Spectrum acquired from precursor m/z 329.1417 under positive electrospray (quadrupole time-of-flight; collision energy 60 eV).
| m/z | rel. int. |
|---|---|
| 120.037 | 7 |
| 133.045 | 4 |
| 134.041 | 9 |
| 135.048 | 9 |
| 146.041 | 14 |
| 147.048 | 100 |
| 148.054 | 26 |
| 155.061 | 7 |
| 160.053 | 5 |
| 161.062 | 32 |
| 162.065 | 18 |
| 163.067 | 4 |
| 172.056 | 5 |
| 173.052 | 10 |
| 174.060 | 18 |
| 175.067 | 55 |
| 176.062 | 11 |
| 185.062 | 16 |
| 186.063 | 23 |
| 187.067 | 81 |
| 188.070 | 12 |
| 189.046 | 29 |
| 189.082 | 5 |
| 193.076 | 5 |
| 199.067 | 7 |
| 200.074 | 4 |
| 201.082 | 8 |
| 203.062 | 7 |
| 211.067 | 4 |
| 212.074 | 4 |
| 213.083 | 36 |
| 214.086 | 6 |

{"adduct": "[M+H]+", "neutral_mass": "328.1336", "candidate_formulas": "C17H17FN4O2 (+2.6 ppm), C12H20N6O3S (+8.1 ppm), C10H22F2N6S2 (+8.8 ppm); 51 CHNOPSFCl formulas within 10 ppm", "formula": "C17H17FN4O2", "precursor_ion": "C17H18FN4O2+", "name": "7-fluoro-4-[(2R,4R)-4-methoxy-2-(5-methyl-1,3,4-oxadiazol-2-yl)pyrrolidin-1-yl]quinoline", "smiles": "COC1CC(c2nnc(C)o2)N(c2ccnc3cc(F)ccc23)C1"}
